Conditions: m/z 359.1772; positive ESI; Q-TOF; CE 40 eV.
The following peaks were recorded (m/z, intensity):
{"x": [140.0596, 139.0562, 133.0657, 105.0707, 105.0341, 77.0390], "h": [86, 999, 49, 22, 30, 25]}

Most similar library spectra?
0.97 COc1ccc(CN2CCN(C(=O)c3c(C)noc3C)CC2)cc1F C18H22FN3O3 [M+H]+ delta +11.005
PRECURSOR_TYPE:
[M+H]+
Molecular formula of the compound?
C20H23FN2O3
What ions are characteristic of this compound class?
77.0390 = phenyl
Structural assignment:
COc1ccc(CN(C)CC(=O)NC2CCOc3ccccc32)cc1F
